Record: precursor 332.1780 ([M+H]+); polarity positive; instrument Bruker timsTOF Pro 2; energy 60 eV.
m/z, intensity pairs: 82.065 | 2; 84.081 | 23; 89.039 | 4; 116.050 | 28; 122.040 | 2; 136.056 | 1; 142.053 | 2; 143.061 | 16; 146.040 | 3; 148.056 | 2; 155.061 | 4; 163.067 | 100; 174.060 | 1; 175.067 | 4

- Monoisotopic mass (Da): 331.1696
- Ion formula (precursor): C18H23FN3O2+
- Peak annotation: 163.067 C9H8FN2+; 116.050 C8H6N+; 84.081 C5H10N+
- What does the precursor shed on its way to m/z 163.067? C9H15NO2
- What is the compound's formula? C18H22FN3O2
- Structure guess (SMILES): O=C(CCOC)N1CCC(Nc2ccnc3c(F)cccc23)CC1
